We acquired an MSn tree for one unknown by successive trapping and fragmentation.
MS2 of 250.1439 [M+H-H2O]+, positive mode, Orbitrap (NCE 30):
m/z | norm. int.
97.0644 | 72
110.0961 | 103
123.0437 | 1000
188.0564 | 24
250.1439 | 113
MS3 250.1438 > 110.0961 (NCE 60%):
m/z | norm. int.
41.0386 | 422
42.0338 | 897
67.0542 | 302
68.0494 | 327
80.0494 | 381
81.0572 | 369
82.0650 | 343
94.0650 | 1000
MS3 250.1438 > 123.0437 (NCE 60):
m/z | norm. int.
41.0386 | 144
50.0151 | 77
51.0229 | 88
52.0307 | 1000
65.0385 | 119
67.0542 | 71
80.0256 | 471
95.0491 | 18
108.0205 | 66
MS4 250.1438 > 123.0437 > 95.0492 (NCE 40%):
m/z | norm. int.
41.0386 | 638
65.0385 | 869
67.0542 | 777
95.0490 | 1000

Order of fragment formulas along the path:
C14H20NO3+ -(C7H8O3)-> C7H12N+
C14H20NO3+ -(C7H13NO)-> C7H7O2+ -(CO)-> C6H7O+
formula	C14H21NO4
smiles	CCc1occc1C(=O)N(C)CC1(O)CCOCC1
